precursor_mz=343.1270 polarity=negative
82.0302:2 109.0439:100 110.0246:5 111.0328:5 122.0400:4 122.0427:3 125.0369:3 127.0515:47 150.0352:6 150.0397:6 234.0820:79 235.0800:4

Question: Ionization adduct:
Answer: [M-H]-
Question: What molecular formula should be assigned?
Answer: C19H18F2N2O2
Question: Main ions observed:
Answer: 234.0820 C12H11FN2O2-; 127.0515 C5H7N2O2-; 110.0246 C5H4NO2-
Question: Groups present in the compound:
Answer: amide; lactam; benzene ring; aryl fluoride
Question: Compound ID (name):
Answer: (2R)-N-[1,2-bis(3-fluorophenyl)ethyl]-5-oxopyrrolidine-2-carboxamide
Question: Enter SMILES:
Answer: C(Cc1cccc(F)c1)(NC(=O)C1CCC(=O)N1)c1cccc(F)c1
Question: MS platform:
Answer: Bruker timsTOF Pro 2
Question: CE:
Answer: 40 eV
Question: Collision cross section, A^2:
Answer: 181.3
